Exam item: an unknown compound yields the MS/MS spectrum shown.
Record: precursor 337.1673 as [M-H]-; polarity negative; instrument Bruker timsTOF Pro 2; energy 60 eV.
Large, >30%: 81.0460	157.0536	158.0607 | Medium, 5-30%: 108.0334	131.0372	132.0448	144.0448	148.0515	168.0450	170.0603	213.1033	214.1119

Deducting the [M-H]- adduct from the precursor gives 337.1673 + 1.0073 = 338.1746 Da.
Of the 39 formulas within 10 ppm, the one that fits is C19H22N4O2 (+0.9 ppm, RDBE 11).
Annotated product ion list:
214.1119 C13H14N2O-, loss of C6H7N2O
213.1033 C13H13N2O-, loss of C6H8N2O
158.0607 C10H8NO-, loss of C9H13N3O
144.0448 C9H6NO-, loss of C10H15N3O
81.0460 C4H5N2-, loss of C15H16N2O2
Possible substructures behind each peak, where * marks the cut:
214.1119 *Oc1ccc2[nH]cc(C3CCN(*)CC3)c2c1
213.1033 *Oc1ccc2[nH]cc(C3CCN(*)CC3)c2c1
158.0607 *C(*)c1c[nH]c2ccc(OC)cc12
144.0448 *c1c[nH]c2ccc(OC)cc12
Answer: C19H22N4O2, COc1ccc2[nH]cc(C3CCN(C(=O)c4cn[nH]c4C)CC3)c2c1
